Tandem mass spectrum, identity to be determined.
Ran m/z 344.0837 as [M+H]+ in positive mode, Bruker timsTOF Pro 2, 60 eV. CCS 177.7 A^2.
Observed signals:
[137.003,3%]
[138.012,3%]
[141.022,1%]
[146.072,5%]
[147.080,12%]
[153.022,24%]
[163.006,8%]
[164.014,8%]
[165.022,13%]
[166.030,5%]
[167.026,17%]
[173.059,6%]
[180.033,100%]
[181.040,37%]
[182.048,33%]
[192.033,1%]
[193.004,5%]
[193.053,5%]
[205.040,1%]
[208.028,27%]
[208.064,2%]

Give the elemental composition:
C14H18ClN3O3S
Compound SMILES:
CC(C)S(=O)(=O)C(C)C(=O)Nc1nc2cc(Cl)ccc2n1C
